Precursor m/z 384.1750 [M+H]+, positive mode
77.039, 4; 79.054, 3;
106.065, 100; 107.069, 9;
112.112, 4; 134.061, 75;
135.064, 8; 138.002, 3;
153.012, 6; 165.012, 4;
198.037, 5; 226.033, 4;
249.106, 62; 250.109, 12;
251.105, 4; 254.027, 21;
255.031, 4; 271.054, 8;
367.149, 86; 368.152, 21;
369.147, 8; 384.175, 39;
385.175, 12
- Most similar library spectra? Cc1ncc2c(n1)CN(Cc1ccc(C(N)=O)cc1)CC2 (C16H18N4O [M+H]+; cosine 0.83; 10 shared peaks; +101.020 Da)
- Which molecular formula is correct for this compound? C21H25N3O2S
- Assign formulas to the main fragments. 367.149 C21H23N2O2S+, 134.061 C8H8NO+, 106.065 C7H8N+
- Contained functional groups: amide; thioether; benzene ring; pyridine; long alkyl chain
- Any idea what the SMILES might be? NC(=O)c1ccc(CSc2ncccc2C(=O)N2CCCCCCC2)cc1
- Instrument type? Bruker timsTOF Pro 2
- CE: 20/40/60 eV combined
- Collision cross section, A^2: 190.3
